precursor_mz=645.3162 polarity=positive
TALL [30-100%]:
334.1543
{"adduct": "[2M+Na]+", "formula": "C15H22FN3O3", "smiles": "CCNC(=O)C(C)NC(=O)NC(C)COc1ccc(F)cc1", "instrument": "Bruker timsTOF Pro 2", "collision_energy": "20/40/60 eV combined", "ccs": "249.4"}
